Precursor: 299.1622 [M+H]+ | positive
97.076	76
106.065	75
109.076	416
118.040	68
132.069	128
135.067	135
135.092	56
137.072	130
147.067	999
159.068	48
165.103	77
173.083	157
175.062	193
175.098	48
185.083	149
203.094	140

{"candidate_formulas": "C7H20ClFN10 (+1.4 ppm), C15H18N6O (+2.4 ppm), C11H26N2O5S (-4.4 ppm), C10H24FN4O3P (-7.0 ppm); 30 CHNOPSFCl formulas within 10 ppm", "formula": "C15H18N6O", "fragments": "203.094 C10H11N4O+, 185.083 C10H9N4+, 175.062 C8H7N4O+, 173.083 C9H9N4+, 147.067 C7H7N4+, 137.072 C7H9N2O+, 135.067 C6H7N4+, 109.076 C6H9N2+", "smiles": "n1c(C)cc(C#N)nc1NC1CCOC1c1cn(C)nc1C", "instrument": "Bruker timsTOF Pro 2", "collision_energy": "40 eV", "ccs": "165.8"}
